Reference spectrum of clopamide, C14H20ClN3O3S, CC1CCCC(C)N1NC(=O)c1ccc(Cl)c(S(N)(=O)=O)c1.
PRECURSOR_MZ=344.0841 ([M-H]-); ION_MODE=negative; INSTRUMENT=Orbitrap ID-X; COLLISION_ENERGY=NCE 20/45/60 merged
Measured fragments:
strong (>30%): 77.965 [NO2S-] 344.083 [C14H19ClN3O3S-]
medium (5-30%): 41.998 [CNO-] 79.980 [H2NO2S-] 131.024 132.032 167.001 188.965 194.986
weak (<5%): 152.988 168.008 189.972
